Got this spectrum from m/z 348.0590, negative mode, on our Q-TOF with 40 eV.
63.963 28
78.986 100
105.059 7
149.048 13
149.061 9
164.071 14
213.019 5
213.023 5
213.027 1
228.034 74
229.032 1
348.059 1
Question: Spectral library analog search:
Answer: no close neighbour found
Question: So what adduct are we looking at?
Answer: [M-H]-
Question: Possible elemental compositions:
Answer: C13H19NO6S2 (+2.6 ppm), C13H17ClF5NS (-7.9 ppm), C16H13ClFN3O3 (+9.5 ppm); 106 CHNOPSFCl formulas within 10 ppm
Question: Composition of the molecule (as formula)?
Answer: C13H19NO6S2
Question: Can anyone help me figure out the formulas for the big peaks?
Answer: 228.034 C9H10NO4S-, 78.986 CH3O2S-, 63.963 O2S-
Question: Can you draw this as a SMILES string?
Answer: COC(=O)c1ccc(C)c(S(=O)(=O)NCCCS(C)(=O)=O)c1
Question: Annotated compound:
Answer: methyl 3-[(3-methanesulfonylpropyl)sulfamoyl]-4-methylbenzoate
